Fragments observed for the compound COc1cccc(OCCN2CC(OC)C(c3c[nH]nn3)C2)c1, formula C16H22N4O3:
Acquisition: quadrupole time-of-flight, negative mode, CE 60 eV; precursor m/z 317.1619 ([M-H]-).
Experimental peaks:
mz,intensity
108.0218,100
123.0453,19
80.0263,10
135.0674,2
CCS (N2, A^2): 175.3
